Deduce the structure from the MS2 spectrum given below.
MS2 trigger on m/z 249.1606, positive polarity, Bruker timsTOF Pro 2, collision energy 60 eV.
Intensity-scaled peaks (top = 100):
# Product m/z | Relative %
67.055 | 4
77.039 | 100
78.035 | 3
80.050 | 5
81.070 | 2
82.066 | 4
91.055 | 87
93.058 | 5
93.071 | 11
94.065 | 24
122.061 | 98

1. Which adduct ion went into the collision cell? [M+H]+
2. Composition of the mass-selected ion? C14H21N2O2+
3. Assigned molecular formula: C14H20N2O2
4. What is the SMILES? C(=O)(c1ccc(C)n1C)N1C2CCC1CC(O)C2
